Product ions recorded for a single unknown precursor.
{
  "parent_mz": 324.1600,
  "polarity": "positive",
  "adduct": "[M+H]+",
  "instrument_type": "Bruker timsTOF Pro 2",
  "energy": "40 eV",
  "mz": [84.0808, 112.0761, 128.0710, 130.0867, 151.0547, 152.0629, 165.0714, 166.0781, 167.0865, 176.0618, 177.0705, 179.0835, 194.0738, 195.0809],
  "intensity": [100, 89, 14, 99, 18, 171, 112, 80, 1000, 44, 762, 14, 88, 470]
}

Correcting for [M+H]+, the parent compound comes out at 324.1600 - 1.0073 = 323.1527 Da.
Filtering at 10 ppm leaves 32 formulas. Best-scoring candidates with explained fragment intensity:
C20H21NO3 +1.8 ppm, 100%
C18H18FN5 -5.9 ppm, 90%
C13H18FN7O2 +6.6 ppm, 99%
Result: C20H21NO3 (+1.8 ppm, RDBE 11). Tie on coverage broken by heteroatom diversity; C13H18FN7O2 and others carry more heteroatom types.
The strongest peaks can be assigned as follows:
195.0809 C14H11O+, loss of C6H11NO2
177.0705 C14H9+, loss of C6H13NO3
167.0865 C13H11+, loss of C7H11NO3
165.0714 C13H9+, loss of C7H13NO3
152.0629 C12H8+, loss of C8H14NO3
130.0867 C6H12NO2+, loss of C14H10O
84.0808 C5H10N+, loss of C15H12O3; tetrahydropyridinium (piperidine type)
Spectrum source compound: O=C(O)C1CCCN(C(=O)C2CC2c2ccc3ccccc3c2)C1, C20H21NO3.
